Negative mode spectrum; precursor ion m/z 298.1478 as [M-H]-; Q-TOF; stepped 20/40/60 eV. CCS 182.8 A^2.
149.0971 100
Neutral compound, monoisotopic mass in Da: 299.1555
So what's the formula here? C15H25NO3S
2D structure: CC(C)S(=O)(=O)NCCOc1ccc(C(C)(C)C)cc1
